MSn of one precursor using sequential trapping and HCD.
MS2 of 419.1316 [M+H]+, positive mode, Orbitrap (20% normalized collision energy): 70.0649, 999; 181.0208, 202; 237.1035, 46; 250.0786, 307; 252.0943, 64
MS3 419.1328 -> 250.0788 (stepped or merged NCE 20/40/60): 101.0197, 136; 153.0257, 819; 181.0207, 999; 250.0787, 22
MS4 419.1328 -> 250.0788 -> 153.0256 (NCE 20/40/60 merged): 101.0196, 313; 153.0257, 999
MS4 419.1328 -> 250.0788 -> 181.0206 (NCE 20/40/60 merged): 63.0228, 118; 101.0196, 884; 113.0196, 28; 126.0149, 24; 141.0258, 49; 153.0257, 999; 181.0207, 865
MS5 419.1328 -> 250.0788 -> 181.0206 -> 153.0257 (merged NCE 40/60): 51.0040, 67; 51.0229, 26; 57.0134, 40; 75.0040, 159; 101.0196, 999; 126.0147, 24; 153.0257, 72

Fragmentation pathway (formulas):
C20H18F3N4O3+ -(C8H8FNO2)-> C12H10F2N3O+ -(C5H7NO)-> C7H3F2N2+
C20H18F3N4O3+ -(C8H8FNO2)-> C12H10F2N3O+ -(C4H7N)-> C8H3F2N2O+ -(CO)-> C7H3F2N2+
Deduce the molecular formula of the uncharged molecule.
C20H17F3N4O3
Translate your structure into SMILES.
Fc1cc(NC(=O)N2CCCC2c2nc(-c3ccc(F)cc3F)no2)ccc1OC
Molecule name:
2-[3-(2,4-difluorophenyl)-1,2,4-oxadiazol-5-yl]-N-(3-fluoro-4-methoxyphenyl)pyrrolidine-1-carboxamide
